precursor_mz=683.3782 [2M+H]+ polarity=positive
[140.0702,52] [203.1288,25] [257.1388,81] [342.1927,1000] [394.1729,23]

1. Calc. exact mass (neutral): 341.1852
2. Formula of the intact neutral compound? C18H23N5O2
3. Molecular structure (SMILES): O=C1CCCN1CCc1nc(-c2ccc(N3CCCCC3)nc2)no1
4. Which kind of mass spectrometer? Bruker timsTOF Pro 2
5. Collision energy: 20/40/60 eV combined
6. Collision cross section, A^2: 250.6
